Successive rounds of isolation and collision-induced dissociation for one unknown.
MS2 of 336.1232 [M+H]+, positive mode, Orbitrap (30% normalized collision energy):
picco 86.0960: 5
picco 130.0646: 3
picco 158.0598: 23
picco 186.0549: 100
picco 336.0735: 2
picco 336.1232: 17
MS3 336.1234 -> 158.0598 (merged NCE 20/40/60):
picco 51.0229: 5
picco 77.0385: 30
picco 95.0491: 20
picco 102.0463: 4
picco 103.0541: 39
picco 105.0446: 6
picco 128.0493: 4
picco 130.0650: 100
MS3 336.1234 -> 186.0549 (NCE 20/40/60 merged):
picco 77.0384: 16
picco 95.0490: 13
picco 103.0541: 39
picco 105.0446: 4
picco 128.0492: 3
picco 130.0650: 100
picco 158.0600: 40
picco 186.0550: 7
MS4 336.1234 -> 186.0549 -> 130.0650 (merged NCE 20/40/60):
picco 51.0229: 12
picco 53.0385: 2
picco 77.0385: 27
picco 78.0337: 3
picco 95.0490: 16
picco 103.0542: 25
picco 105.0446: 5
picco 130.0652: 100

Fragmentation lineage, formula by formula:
C20H18NO4+ -(C10H10O3)-> C10H8NO+
C20H18NO4+ -(C9H10O2)-> C11H8NO2+ -(C2O2)-> C9H8N+
Top-ranked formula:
C20H17NO4
Identify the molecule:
2-(4-methylphenyl)-2-oxoethyl 2-hydroxy-6-methyl-4-quinolinecarboxylate
What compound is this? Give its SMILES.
Cc1ccc(C(=O)COC(=O)c2cc(=O)[nH]c3ccc(C)cc23)cc1
